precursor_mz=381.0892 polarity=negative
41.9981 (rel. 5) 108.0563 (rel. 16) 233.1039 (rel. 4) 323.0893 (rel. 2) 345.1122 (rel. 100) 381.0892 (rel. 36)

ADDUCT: [M+Cl]-
CANDIDATE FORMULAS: C17H19ClN4O2 (+0.4 ppm), C10H19ClN10S (-1.6 ppm), C15H18N6O2S (-4.0 ppm), C13H12F2N10 (-4.8 ppm), C16H24Cl2N2O2 (-4.9 ppm); 45 CHNOPSFCl formulas within 5 ppm
FORMULA: C17H19ClN4O2
FRAGMENTS: 345.1122 C17H18ClN4O2-; 233.1039 C11H13N4O2-; 108.0563 C5H6N3-; 41.9981 CNO-
NEUTRAL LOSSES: ClH (hydrogen chloride) to 345.1122
NAME: 4-chloro-N-[(3S,4S)-3-[(2-methylpyrimidin-4-yl)amino]oxan-4-yl]benzamide
SMILES: Cc1nccc(NC2COCCC2NC(=O)c2ccc(Cl)cc2)n1
INSTRUMENT: Orbitrap ID-X, MSn scans merged into one pseudo-MS2
COLLISION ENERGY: merged NCE 15/20/40/60
